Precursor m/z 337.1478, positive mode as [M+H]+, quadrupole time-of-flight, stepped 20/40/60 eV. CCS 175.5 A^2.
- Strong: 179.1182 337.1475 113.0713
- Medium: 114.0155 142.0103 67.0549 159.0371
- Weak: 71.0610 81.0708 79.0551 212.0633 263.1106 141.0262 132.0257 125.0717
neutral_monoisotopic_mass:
336.1398
Report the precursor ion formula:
C16H19F2N4O2+
For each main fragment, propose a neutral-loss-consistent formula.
179.1182 C10H15N2O+, 114.0155 C5H2F2N+, 113.0713 C5H9N2O+
The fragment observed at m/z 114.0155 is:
C5H2F2N+
Interpret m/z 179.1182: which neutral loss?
C6H4F2N2O
Determine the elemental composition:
C16H18F2N4O2
Calc. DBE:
9
What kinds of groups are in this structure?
amide; pyridine; aryl fluoride
Molecule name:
N-[(1S,3R)-3-[(5-ethyl-1,3,4-oxadiazol-2-yl)methyl]cyclopentyl]-3,5-difluoropyridine-2-carboxamide
Give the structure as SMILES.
CCc1nnc(CC2CCC(NC(=O)c3ncc(F)cc3F)C2)o1
